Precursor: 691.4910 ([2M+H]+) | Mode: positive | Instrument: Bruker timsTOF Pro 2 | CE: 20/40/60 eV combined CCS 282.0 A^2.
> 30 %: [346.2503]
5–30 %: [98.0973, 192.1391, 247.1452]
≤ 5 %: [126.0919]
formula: C20H31N3O2
smiles: CCC1CCN(C(=O)NCc2ccc(OC3CCN(C)CC3)cc2)C1
